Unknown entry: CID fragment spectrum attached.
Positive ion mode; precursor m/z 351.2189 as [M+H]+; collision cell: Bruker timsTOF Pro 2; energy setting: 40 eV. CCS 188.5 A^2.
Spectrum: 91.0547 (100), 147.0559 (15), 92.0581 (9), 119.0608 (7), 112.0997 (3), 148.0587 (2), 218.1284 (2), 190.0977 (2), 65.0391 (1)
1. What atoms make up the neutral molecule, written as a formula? C21H26N4O
2. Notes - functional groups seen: amide, tertiary amine, benzene ring, pyrimidine
3. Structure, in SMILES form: CC1CN(Cc2ccccc2)CCN(C(=O)c2cnc(C3CC3)nc2)C1
